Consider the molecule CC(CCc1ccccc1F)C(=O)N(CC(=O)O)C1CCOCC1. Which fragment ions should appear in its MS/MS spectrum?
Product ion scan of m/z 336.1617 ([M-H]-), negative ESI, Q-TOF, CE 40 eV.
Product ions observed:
82.067=0.04 C5H8N-,
84.082=0.04 C5H10N-,
86.062=0.65 C4H8NO-,
109.047=1.00 C7H6F-,
112.077=0.09 C6H10NO-,
122.098=0.22 C8H12N-,
140.108=0.04 C8H14NO-,
158.082=0.93 C7H12NO3-,
170.118=0.23 C9H16NO2-,
177.071=0.03
